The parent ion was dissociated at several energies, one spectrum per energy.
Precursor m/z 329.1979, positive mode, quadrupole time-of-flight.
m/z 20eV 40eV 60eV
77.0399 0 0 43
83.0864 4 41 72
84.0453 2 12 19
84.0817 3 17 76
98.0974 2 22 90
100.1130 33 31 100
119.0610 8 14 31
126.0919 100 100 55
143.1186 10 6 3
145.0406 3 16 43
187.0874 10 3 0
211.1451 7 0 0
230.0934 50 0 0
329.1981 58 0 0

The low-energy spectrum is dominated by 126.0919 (C7H12NO+), the high-energy spectrum by 100.1130 (C6H14N+).
1. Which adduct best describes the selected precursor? [M+H]+
2. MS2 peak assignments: 230.0934 C12H12N3O2+; 145.0406 C8H5N2O+; 126.0919 C7H12NO+; 119.0610 C7H7N2+; 100.1130 C6H14N+; 98.0974 C6H12N+; 84.0817 C5H10N+; 84.0453 C4H6NO+
3. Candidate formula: C18H24N4O2
4. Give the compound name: 3-methyl-N-[2-(3-phenyl-1,2,4-oxadiazol-5-yl)propyl]piperidine-1-carboxamide
5. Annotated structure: CC1CCCN(C(=O)NCC(C)c2nc(-c3ccccc3)no2)C1
